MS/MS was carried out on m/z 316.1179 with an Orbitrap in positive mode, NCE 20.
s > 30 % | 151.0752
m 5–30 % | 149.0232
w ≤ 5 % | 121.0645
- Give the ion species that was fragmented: [M+H]+
- Formulas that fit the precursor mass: C17H17NO5 (-0.2 ppm), C13H13F4N5 (-0.3 ppm), C11H23Cl2N3O3 (-3.2 ppm), C14H18FNO6 (-3.8 ppm); 23 CHNOPSFCl formulas within 5 ppm
- Which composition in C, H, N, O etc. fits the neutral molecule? C17H17NO5
- Fragment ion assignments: 151.0752 C9H11O2+; 149.0232 C8H5O3+
- Suggested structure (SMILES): COc1ccc(CNC(=O)c2ccc3c(c2)OCO3)c(OC)c1
